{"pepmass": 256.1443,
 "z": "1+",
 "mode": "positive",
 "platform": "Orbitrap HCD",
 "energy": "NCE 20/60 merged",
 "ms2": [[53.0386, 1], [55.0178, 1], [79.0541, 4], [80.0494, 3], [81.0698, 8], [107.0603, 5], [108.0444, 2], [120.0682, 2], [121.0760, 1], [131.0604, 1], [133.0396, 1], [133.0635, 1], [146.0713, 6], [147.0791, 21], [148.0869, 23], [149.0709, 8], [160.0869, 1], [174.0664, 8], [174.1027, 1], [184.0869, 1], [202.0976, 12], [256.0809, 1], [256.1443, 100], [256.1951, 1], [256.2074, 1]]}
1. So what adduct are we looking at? [M+H]+
2. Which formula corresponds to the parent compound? C15H17N3O
3. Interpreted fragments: 202.0976 C11H12N3O+, 174.0664 C9H8N3O+, 148.0869 C8H10N3+, 147.0791 C8H9N3+, 81.0698 C6H9+
4. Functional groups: amide; benzene ring; imidazole
5. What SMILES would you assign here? Cc1nc2ccc(NC(=O)C3CC4CC4C3)cc2[nH]1
